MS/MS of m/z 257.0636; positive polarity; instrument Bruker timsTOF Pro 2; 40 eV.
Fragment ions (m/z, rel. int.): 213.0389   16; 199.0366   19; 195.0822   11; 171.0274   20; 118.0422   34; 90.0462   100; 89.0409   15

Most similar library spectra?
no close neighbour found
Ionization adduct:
[M+H-NH3]+
What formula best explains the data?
C15H15NO2S
Q: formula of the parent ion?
C15H13O2S+
Peak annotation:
213.0389 C13H9OS+; 118.0422 C8H6O+; 90.0462 C7H6+
Give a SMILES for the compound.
COc1ccc(SCc2cccc(C(N)=O)c2)cc1
Title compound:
3-{[(4-methoxyphenyl)sulfanyl]methyl}benzamide
